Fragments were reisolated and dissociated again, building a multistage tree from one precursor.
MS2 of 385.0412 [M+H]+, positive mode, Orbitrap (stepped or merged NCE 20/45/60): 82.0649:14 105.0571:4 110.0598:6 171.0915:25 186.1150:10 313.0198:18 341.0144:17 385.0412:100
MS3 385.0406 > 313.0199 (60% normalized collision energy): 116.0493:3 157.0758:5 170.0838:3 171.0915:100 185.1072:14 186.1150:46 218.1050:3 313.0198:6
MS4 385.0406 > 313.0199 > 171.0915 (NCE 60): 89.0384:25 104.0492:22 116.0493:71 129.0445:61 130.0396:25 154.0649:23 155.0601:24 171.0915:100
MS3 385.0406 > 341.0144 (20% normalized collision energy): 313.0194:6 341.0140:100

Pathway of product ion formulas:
C15H18IN2O2+ -(C3H4O2)-> C12H14IN2+ -(CH3I)-> C11H11N2+
C15H18IN2O2+ -(C2H4O)-> C13H14IN2O+
Provide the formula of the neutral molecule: C15H17IN2O2. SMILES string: O=C1C(N2CCOCC2)=CCCN1c1ccc(I)cc1.
